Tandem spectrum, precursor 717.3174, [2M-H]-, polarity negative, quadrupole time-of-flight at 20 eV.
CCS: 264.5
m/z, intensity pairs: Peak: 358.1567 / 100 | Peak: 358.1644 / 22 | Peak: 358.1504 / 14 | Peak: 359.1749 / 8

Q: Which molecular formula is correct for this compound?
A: C22H21N3O2
